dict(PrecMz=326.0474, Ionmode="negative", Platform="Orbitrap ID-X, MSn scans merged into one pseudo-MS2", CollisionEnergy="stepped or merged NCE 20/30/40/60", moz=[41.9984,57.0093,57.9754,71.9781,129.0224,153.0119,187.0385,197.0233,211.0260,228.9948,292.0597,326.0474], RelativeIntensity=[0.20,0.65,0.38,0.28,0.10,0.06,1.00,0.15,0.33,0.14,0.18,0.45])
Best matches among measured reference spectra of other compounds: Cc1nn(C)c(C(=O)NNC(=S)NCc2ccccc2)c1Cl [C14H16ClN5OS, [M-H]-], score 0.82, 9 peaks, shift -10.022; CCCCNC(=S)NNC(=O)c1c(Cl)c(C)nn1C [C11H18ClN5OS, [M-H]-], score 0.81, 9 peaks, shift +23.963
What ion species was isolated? [M-H]-
Formula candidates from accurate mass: C8H12F2N5O5P (+0.8 ppm), C12H13F4NO3S (-1.7 ppm), C11H16Cl2FN3O3 (-1.8 ppm), C18H6FN5O (-2.9 ppm), C12H14ClN5O2S (-3.0 ppm); 39 CHNOPSFCl formulas within 5 ppm
Top-ranked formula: C12H14ClN5O2S
Product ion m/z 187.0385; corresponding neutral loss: C6H5NOS
Propose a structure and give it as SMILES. Cc1c(Cl)c(C(=O)NNC(=S)NCc2ccco2)nn1C
